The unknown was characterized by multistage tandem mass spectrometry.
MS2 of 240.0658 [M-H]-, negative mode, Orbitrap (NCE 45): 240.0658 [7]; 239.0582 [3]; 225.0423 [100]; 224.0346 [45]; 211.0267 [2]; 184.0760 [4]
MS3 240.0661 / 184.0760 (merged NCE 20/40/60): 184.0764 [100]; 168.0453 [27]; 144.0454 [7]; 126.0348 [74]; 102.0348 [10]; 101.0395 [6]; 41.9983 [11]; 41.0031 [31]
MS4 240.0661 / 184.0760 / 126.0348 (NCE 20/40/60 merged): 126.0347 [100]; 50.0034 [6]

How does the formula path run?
C14H10NO3-, minus C2O2 gives C12H10NO-, minus C3H6O gives C9H4N-
{"formula": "C14H11NO3", "smiles": "CC1(C)C(=O)NC2=C1C(=O)C(=O)c1ccccc12"}
